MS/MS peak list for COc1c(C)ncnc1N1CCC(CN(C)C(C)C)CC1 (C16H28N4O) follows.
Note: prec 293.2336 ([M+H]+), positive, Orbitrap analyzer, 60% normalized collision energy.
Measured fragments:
* 44.049 (60) C2H6N+
* 86.096 (47) C5H12N+
* 112.112 (41) C7H14N+
* 138.066 (76) C6H8N3O+
* 152.081 (100) C7H10N3O+
* 176.082 (51) C9H10N3O+
* 190.097 (43) C10H12N3O+
* 220.144 (47) C12H18N3O+
